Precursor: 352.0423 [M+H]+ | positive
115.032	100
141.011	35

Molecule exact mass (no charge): 351.0347
Which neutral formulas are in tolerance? C14H13N3O4S2 (+0.8 ppm), C9H11ClF5N5S (+1.8 ppm), C8H10ClF4N5O4 (-2.1 ppm), C15H12ClFN3O2P (+3.0 ppm); 56 CHNOPSFCl formulas within 5 ppm
Give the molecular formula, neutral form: C14H13N3O4S2
Which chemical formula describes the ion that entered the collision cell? C14H14N3O4S2+
What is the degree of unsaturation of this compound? 10
Assign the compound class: Organoheterocyclic compounds > Benzothiazines
What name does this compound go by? meloxicam
Structure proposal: S1(=O)(=O)c2ccccc2C(O)=C(C(=O)Nc2ncc(C)s2)N1C
Which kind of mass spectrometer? Orbitrap ID-X
Energy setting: NCE 30%
